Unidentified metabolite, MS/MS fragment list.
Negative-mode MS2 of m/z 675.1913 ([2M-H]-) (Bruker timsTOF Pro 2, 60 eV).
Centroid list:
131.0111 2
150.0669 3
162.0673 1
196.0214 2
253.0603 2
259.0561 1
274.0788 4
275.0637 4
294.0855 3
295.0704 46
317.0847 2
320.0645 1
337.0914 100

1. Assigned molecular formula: C15H13F3N4O2
2. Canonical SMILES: Nc1nc(O)cc(C2CCN(C(=O)c3cc(F)c(F)cc3F)C2)n1
3. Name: 2-amino-6-[1-(2,4,5-trifluorobenzoyl)pyrrolidin-3-yl]pyrimidin-4-ol
